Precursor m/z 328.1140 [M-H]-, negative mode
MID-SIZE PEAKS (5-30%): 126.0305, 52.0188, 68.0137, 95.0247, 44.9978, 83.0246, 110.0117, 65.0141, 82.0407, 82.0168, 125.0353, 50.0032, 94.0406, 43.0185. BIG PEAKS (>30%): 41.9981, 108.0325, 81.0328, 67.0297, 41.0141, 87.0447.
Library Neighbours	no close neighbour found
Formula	C13H19N3O7
Precursor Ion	C13H18N3O7-
Smiles	CC(C)C(=O)OCC1OC(n2ccc(NO)nc2=O)C(O)C1O
Instrument	Orbitrap ID-X
Collision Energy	60% (normalized)
